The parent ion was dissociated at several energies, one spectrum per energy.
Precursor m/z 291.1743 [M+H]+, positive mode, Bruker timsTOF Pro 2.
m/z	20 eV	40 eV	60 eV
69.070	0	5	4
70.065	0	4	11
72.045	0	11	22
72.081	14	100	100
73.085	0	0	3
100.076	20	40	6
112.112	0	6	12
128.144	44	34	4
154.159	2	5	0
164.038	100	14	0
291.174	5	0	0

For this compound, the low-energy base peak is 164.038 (C5H10NO3S+) and the high-energy base peak is 72.081 (C4H10N+).
Peak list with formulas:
164.038 C5H10NO3S+; 128.144 C8H18N+; 112.112 C7H14N+; 100.076 C5H10NO+; 72.081 C4H10N+; 72.045 C3H6NO+; 70.065 C4H8N+
Give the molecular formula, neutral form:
C13H26N2O3S
Canonical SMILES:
CC1CC(C)C(C)N(S(=O)(=O)C(C)C(=O)N(C)C)C1
